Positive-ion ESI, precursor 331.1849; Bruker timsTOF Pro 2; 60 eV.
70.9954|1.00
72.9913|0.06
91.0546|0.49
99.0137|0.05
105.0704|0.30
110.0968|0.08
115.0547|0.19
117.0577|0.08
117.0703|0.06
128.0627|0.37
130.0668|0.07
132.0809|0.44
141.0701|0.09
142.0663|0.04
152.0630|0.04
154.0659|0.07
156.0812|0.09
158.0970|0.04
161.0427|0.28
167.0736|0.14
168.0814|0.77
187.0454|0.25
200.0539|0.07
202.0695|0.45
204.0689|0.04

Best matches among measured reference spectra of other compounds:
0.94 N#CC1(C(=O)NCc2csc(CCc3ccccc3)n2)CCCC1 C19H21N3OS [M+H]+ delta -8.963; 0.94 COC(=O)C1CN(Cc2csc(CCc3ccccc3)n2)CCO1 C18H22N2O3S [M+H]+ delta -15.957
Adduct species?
[M+H]+
exact_mass_neutral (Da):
330.1766
Which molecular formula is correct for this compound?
C19H26N2OS
Calculate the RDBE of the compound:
8
What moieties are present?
alcohol; tertiary amine; benzene ring; piperidine; thiazole
In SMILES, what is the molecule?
C1CC(C)C(CO)CN1Cc1csc(CCc2ccccc2)n1
